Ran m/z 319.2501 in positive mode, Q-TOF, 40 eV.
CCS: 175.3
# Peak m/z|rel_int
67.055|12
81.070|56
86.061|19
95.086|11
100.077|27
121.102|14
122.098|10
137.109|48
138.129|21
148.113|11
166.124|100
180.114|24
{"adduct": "[M+H]+", "candidate_formulas": "C16H35N2O2P (-2.5 ppm), C18H30N4O (+2.7 ppm), C17H34O5 (+6.9 ppm), C11H27FN10 (+7.6 ppm), C15H34N4OS (-7.9 ppm); 8 CHNOPSFCl formulas within 10 ppm", "formula": "C18H30N4O", "fragments": "180.114 C9H14N3O+; 166.124 C10H16NO+; 138.129 C9H16N+; 137.109 C8H13N2+; 121.102 C9H13+; 100.077 C5H10NO+; 86.061 C4H8NO+; 81.070 C6H9+", "groups": "urea; pyrrolidine; pyrazole", "smiles": "Cc1nn(C)c(C)c1CCNC(=O)N1CCCC1C1CCCC1", "name": "2-cyclopentyl-N-[2-(1,3,5-trimethyl-1H-pyrazol-4-yl)ethyl]pyrrolidine-1-carboxamide"}
